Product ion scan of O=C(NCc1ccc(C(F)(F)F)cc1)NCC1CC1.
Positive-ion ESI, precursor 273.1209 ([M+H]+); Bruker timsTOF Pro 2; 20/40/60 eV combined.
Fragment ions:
+++, 30-100%:
109.0451 [C7H6F+], 159.0423 [C8H6F3+], 273.1213 [C13H16F3N2O+]
++, 5-30%:
72.0812 [C4H10N+], 219.0746 [C9H10F3N2O+]
+, 0-5%:
119.0294 [C8H4F+], 139.0360, 176.0690 [C8H9F3N+]
CCS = 160.5
